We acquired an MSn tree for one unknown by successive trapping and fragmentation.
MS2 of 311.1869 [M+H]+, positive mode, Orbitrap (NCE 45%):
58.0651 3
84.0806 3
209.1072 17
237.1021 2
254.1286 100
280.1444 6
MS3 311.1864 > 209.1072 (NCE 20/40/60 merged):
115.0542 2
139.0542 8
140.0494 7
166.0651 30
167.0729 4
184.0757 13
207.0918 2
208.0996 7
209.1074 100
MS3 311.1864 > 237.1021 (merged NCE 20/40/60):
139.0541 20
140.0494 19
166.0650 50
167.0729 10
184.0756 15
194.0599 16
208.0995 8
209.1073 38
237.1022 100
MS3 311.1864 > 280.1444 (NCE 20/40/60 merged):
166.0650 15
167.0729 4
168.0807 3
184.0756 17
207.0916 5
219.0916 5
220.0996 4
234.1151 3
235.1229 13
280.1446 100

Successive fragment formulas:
C18H23N4O+ -(C4H10N2O)-> C14H13N2+
C18H23N4O+ -(C3H10N2)-> C15H13N2O+
C18H23N4O+ -(CH5N)-> C17H18N3O+
Give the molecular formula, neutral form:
C18H22N4O
Annotation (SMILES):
Cc1ccccc1-c1cc(N2CCN(C)CC2)ncc1C(N)=O
